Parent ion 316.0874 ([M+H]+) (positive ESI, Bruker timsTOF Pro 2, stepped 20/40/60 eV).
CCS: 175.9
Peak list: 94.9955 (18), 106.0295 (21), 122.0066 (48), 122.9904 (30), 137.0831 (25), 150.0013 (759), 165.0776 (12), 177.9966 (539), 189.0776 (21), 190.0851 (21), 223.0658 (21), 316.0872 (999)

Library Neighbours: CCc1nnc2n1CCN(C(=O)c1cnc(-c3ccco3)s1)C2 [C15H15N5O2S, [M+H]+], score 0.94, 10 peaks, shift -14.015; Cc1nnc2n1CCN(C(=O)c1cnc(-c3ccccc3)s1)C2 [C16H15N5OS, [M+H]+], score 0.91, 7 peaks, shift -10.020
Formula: C14H13N5O2S
Fragments: 177.9966 C8H4NO2S+, 150.0013 C7H4NOS+, 122.0066 C6H4NS+
Name: 2-(furan-2-yl)-5-{3-methyl-5H,6H,7H,8H-[1,2,4]triazolo[4,3-a]pyrazine-7-carbonyl}-1,3-thiazole
Smiles: Cc1nnc2n1CCN(C(=O)c1cnc(-c3ccco3)s1)C2
